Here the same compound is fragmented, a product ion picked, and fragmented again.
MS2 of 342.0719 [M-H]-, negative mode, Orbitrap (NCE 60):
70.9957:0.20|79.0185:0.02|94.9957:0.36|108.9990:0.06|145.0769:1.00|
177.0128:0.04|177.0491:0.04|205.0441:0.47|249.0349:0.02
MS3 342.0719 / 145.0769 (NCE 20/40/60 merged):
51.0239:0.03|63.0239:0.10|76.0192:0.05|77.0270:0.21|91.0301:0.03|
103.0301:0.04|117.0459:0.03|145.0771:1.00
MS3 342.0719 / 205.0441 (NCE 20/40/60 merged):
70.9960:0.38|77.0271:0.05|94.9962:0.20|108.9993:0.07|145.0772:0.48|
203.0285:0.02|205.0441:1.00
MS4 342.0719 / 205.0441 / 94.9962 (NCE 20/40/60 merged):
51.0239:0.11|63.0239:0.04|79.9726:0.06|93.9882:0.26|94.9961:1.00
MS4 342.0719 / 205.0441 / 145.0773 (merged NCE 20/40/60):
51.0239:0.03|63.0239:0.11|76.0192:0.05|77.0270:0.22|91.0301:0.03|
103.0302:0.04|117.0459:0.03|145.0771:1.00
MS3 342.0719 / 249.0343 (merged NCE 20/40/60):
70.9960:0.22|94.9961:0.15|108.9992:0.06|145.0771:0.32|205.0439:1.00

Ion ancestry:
C17H13FN3O2S-, minus C7H4FNO gives C10H9N2OS-, minus COS gives C9H9N2-
Elemental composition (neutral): C17H14FN3O2S. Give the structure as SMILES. Cc1c(C(=O)Nc2ccc(F)cc2)sc2nc3n(c(=O)c12)CCC3.
